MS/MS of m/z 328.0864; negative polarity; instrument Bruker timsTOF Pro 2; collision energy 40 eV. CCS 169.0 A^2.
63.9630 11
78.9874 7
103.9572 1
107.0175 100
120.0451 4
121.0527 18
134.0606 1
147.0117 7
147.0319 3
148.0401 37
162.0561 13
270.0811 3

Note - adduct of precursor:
[M-H]-
Assigned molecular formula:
C14H19NO6S
Label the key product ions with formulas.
162.0561 C9H8NO2-, 148.0401 C8H6NO2-, 147.0117 C5H7O3S-, 107.0175 C3H7O2S-, 63.9630 O2S-
Assigned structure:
Cc1cc(OCC(=O)O)ccc1NC(=O)CS(=O)(=O)C(C)C
Compound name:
2-{3-methyl-4-[2-(propane-2-sulfonyl)acetamido]phenoxy}acetic acid
